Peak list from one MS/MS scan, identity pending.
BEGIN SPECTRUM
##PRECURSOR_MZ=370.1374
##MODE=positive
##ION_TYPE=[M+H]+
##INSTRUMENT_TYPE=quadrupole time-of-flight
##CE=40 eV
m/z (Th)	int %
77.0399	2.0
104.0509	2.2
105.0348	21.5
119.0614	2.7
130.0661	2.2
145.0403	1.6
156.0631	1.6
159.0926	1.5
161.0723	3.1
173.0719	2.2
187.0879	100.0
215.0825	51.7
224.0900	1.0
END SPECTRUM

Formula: C20H17F2N3O2
Smiles: O=C(CCCc1nnc(-c2ccccc2)o1)N1CCc2c(F)cc(F)cc21
